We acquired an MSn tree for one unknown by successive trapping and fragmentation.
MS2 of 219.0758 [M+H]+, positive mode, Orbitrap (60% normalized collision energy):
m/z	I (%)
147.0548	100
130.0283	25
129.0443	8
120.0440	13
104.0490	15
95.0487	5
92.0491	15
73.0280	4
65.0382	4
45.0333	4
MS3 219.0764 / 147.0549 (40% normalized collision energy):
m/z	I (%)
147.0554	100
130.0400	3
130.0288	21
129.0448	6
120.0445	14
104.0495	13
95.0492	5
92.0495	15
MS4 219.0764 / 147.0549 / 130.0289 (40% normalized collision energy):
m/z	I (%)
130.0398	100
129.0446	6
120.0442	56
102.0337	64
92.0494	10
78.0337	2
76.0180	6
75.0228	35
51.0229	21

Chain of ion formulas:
C11H11N2O3+, minus C3H4O2 gives C8H7N2O+, minus H3N gives C8H4NO+
Top-ranked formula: C11H10N2O3. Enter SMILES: n1(CCC(=O)O)cnc2ccccc2c1=O.
